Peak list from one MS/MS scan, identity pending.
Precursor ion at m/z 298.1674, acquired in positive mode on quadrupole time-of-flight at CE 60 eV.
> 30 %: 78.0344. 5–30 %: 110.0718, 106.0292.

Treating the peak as [M+H]+ leaves a neutral of 298.1674 - 1.0073 = 297.1601 Da.
19 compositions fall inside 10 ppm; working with C16H19N5O (+3.9 ppm; RDBE 10).
Taking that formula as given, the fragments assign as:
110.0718 C5H8N3+, loss of C11H12N2O
106.0292 C6H4NO+, loss of C10H16N4
78.0344 C5H4N+, loss of C11H16N4O
Record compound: 6-methyl-N-[1-(pyridine-2-carbonyl)piperidin-4-yl]pyridazin-3-amine [C16H19N5O] Cc1ccc(NC2CCN(C(=O)c3ccccn3)CC2)nn1
